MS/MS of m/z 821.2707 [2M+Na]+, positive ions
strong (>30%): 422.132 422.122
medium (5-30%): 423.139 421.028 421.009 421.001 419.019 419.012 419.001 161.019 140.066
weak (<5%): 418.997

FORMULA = C18H20F3N3O4
SMILES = CCc1ccc(C2COCCN2C(=O)Nc2cnc(C(F)(F)F)cc2OC)o1
INSTRUMENT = Bruker timsTOF Pro 2
COLLISION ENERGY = 60 eV
CCS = 260.1
